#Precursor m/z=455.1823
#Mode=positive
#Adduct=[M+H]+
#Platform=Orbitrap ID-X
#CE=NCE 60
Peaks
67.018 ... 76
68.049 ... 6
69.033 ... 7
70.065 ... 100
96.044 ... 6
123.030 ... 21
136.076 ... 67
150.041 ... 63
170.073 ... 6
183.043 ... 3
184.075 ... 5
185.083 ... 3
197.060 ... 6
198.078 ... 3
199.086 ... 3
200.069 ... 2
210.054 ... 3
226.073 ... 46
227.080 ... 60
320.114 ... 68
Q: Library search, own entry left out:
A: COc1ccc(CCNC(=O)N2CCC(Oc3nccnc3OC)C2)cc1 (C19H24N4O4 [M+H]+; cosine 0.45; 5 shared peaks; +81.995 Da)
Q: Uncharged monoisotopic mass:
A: 454.1753
Q: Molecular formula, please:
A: C25H22N6O3
Q: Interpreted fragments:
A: 320.114 C17H14N5O2+; 70.065 C4H8N+; 67.018 C4H3O+
Q: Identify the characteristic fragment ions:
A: 70.065 = pyrrolinium (proline/pyrrolidine immonium)
Q: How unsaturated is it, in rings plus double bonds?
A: 18
Q: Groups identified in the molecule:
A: amide; benzene ring; pyrrolidine; imidazole; pyrimidine; alkyne
Q: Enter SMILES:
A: CC#CC(=O)N1CCC(n2c(=O)n(-c3ccc(Oc4ccccc4)cc3)c3c(N)ncnc32)C1
Q: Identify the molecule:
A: Tirabrutinib
